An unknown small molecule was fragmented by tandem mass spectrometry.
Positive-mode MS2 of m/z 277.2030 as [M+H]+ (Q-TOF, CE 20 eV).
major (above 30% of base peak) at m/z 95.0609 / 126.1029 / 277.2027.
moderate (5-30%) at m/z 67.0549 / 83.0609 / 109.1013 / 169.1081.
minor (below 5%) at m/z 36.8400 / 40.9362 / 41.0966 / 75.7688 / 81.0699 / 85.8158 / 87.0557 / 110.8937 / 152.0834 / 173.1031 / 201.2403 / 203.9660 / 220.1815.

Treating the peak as [M+H]+ leaves a neutral of 277.2030 - 1.0073 = 276.1957 Da.
formula_candidates=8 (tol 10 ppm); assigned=C15H24N4O; error=+2.6 ppm; rdbe=6
Observed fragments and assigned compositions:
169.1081 C7H13N4O+, loss of C8H12
126.1029 C6H12N3+, loss of C9H13NO
109.1013 C8H13+, loss of C7H12N4O
95.0609 C5H7N2+, loss of C10H18N2O
83.0609 C4H7N2+, loss of C11H18N2O
67.0549 C5H7+, loss of C10H18N4O
The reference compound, CN(Cc1ccn(C)n1)C(=O)NC(C1CCC1)C1CC1, has the formula C15H24N4O.
